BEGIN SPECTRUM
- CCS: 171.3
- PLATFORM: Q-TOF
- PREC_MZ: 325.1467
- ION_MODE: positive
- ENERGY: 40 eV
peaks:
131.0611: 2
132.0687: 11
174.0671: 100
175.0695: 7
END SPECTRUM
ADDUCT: [M+H]+
CANDIDATE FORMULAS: C12H22ClF5N2 (+0.8 ppm), C18H17FN4O (+2.4 ppm), C18H25FS2 (+3.9 ppm), C10H21F5N4S (-4.0 ppm), C10H21FN6O3S (+4.4 ppm); 43 CHNOPSFCl formulas within 10 ppm
FORMULA: C18H17FN4O
FRAGMENTS: 174.0671 C9H8N3O+, 132.0687 C8H8N2+
SMILES: O=C(NCc1ccn2ccnc2c1)N1CCc2cc(F)ccc2C1
